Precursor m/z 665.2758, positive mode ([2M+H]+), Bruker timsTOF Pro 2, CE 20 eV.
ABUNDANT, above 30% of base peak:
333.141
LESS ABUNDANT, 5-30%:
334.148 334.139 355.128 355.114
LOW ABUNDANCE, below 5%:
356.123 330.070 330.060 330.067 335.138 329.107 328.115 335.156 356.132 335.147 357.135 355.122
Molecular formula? C18H18F2N2O2
Assigned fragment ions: 333.141 C18H19F2N2O2+
